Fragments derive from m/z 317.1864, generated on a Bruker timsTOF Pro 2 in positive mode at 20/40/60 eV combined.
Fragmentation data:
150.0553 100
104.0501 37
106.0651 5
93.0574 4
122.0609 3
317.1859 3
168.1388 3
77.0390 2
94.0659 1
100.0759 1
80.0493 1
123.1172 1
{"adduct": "[M+H]+", "neutral_mass": "316.1787", "formula": "C18H24N2O3", "fragments": "150.0553 C8H8NO2+, 106.0651 C7H8N+, 104.0501 C7H6N+", "smiles": "C(c1ccncc1)C(NC(=O)C1C(C=C(C)C)C1(C)C)C(=O)O", "name": "2-{[2,2-dimethyl-3-(2-methylprop-1-en-1-yl)cyclopropyl]formamido}-3-(pyridin-4-yl)propanoic acid"}
